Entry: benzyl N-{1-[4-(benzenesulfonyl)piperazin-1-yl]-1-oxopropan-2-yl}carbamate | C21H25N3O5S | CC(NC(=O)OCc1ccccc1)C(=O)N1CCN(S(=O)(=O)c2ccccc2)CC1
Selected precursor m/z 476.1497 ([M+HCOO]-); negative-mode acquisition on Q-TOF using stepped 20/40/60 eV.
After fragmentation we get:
> 322.087 Th / 100 C14H16N3O4S-
> 294.093 Th / 25
> 225.082 Th / 5
> 225.076 Th / 4
> 225.071 Th / 17
> 156.012 Th / 8 C6H6NO2S-
> 141.001 Th / 5 C6H5O2S-
> 139.053 Th / 11 C6H7N2O2-
> 111.057 Th / 7 C5H7N2O-
CCS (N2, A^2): 201.6
